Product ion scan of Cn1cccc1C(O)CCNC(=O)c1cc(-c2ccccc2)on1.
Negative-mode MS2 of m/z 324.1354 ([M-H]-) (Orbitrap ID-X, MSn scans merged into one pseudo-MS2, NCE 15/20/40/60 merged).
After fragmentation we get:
**large (30-100%)** 65.998 [C3NO-],144.045 [C9H6NO-]
**medium (5-30%)** 102.035 [C7H4N-]
**small (0-5%)** 41.003 [C2HO-],50.003 [C3N-]
